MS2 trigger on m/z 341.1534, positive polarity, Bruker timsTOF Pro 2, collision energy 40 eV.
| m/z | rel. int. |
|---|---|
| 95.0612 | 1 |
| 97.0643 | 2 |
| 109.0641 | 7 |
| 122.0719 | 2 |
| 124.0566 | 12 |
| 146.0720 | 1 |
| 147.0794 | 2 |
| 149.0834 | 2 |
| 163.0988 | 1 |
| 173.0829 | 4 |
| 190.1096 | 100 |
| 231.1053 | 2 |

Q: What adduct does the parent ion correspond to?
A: [M+H]+
Q: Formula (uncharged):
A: C17H17FN6O
Q: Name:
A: 3-(5-fluoropyridin-3-yl)-N-[3-methyl-1-(6-methylpyridazin-3-yl)-1H-pyrazol-5-yl]propanamide
Q: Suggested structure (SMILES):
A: Cc1ccc(-n2nc(C)cc2NC(=O)CCc2cncc(F)c2)nn1
